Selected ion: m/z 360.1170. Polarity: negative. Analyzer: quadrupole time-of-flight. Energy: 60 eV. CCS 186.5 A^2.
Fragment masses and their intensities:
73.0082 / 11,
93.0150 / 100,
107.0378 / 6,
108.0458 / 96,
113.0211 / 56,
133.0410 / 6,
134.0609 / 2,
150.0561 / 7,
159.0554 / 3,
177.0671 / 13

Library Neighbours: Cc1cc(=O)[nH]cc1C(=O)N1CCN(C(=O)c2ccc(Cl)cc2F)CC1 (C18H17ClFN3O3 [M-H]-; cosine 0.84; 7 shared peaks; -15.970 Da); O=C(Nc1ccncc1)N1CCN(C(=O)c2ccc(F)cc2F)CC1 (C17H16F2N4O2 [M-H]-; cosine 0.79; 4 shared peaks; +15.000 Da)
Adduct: [M-H]-
Formula: C18H17F2N3O3
Fragments: 177.0671 C9H9N2O2-, 150.0561 C8H8NO2-, 133.0410 C7H5N2O-, 113.0211 C6H3F2-, 108.0458 C6H6NO-, 107.0378 C6H5NO-, 93.0150 C6H2F-, 73.0082 C6H-
Smiles: Cc1cc(=O)c(C(=O)N2CCN(C(=O)c3ccc(F)cc3F)CC2)c[nH]1
